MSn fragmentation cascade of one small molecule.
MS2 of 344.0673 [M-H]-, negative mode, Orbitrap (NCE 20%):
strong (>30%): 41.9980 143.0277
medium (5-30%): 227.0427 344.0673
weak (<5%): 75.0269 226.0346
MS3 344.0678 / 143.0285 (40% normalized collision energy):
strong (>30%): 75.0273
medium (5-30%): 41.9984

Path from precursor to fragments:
C14H13F3N3O2S-, minus C9H6F3NO gives C5H7N2OS-
- Formula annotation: C14H14F3N3O2S
- Translate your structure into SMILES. C(F)(F)(F)c1cccc(C(=O)NCc2nnc(SCCC)o2)c1
